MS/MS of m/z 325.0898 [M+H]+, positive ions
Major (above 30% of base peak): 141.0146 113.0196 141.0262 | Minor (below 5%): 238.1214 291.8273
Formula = C17H10F2N4O
Name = N-[1-(4-cyanophenyl)-1H-pyrazol-5-yl]-2,4-difluorobenzamide
Smiles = N#Cc1ccc(-n2nccc2NC(=O)c2ccc(F)cc2F)cc1
Instrument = Bruker timsTOF Pro 2
Collision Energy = 60 eV
Ccs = 174.6
